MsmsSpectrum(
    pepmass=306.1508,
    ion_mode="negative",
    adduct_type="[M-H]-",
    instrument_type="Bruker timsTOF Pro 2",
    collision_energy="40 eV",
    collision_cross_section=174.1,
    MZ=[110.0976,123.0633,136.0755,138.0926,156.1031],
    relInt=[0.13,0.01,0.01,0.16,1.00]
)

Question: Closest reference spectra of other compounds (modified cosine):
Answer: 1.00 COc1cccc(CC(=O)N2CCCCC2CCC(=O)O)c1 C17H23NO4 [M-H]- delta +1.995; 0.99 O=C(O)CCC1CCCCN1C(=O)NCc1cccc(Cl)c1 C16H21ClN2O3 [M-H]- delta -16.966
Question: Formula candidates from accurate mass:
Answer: C13H21N7S (+0.5 ppm), C17H22FNO3 (-1.0 ppm), C12H23ClFN5O (+1.8 ppm), C20H21NO2 (+2.8 ppm); 22 CHNOPSFCl formulas within 10 ppm
Question: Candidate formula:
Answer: C17H22FNO3
Question: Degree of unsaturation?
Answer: 7
Question: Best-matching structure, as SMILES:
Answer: CC(C(=O)N1CCCCC1CCC(=O)O)c1cccc(F)c1
